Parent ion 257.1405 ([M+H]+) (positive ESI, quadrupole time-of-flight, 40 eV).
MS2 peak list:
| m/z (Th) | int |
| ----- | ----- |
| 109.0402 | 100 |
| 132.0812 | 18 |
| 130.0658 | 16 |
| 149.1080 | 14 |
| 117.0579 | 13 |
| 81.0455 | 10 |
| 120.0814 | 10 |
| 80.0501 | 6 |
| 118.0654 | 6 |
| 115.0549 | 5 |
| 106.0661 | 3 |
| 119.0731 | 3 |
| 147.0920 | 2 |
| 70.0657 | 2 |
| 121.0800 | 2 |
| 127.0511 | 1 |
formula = C14H16N4O
smiles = Cc1nc(C(=O)N2CCCC2c2cccnc2)c[nH]1
name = 3-[1-(2-methyl-1H-imidazole-4-carbonyl)pyrrolidin-2-yl]pyridine
